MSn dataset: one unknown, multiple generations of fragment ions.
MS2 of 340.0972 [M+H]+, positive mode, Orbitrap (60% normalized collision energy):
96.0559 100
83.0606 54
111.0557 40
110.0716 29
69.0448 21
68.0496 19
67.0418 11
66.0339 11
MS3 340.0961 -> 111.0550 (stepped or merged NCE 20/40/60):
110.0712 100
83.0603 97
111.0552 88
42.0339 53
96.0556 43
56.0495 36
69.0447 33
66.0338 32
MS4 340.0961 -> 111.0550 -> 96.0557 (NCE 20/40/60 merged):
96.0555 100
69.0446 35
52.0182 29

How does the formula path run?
C14H18N3O5S+ -(C9H11NO4S)-> C5H7N2O+
1. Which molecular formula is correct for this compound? C14H17N3O5S
2. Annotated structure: CCOc1ccc(S(=O)(=O)NC(C(=O)O)c2cnn(C)c2)cc1
